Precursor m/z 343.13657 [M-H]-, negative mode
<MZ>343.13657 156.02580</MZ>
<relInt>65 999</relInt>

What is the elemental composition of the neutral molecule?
C18H18F2N4O
SMILES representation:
CCCn1c(CCNC(=O)c2cc(F)cc(F)c2)nc2cccnc21
Title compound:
3,5-DIFLUORO-N-(2-{3-PROPYL-3H-IMIDAZO[4,5-B]PYRIDIN-2-YL}ETHYL)BENZAMIDE
Instrument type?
Orbitrap ID-X
CE:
NCE 15
